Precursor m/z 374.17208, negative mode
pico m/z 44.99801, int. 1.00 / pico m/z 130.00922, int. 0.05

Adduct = [M+HCOO]-
Candidate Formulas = C18H23N3O3 (-0.2 ppm), C14H27F3NO2P (+2.2 ppm), C12H24N7O2P (+2.9 ppm); 16 CHNOPSFCl formulas within 5 ppm
Formula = C18H23N3O3
Smiles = c1cnccc1CC1(O)CCN(C(=O)Cc2c(C)noc2C)CC1
Instrument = Orbitrap ID-X
Collision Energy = NCE 60
